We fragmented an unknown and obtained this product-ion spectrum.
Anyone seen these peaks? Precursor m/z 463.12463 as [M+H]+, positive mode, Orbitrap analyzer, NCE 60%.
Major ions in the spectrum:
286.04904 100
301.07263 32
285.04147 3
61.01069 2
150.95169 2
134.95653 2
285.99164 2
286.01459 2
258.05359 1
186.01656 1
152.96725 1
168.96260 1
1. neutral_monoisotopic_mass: 462.1162
2. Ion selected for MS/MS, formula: C22H23O11+
3. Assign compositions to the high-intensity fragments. 301.07263 C16H13O6+, 286.04904 C15H10O6+, 285.04147 C15H9O6+
4. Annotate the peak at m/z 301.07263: C16H13O6+
5. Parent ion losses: C6H10O5 (an anhydrohexose) to 301.07263
6. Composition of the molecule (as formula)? C22H22O11
7. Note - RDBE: 12
8. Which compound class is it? Phenylpropanoids and polyketides / Isoflavonoids
9. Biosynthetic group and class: Shikimates and Phenylpropanoids / Isoflavonoids
10. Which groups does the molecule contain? phenol; alcohol; methoxy; glycoside; benzene ring
11. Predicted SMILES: COc1c(OC2OC(CO)C(O)C(O)C2O)cc2occ(-c3ccc(O)cc3)c(=O)c2c1O
12. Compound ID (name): Tectoridin
